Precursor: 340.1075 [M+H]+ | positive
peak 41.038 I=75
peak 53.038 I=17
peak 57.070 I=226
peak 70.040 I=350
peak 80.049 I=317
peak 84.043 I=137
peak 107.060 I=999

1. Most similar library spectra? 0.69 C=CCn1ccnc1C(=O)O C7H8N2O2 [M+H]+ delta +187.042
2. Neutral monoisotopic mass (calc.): 339.1001
3. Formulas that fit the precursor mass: C13H17N5O4S (+0.3 ppm), C8H20F2N3O7P (-1.4 ppm), C8H20F3N5O2S2 (-2.4 ppm), C14H10FN9O (+2.9 ppm); 36 CHNOPSFCl formulas within 5 ppm
4. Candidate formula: C13H17N5O4S
5. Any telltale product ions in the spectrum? 57.070 = butyl cation
6. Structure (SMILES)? c1cc(S(=O)(=O)Nn2cnnc2)ccc1NC(=O)OCCCC
7. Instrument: Orbitrap ID-X
8. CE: 60% (normalized)
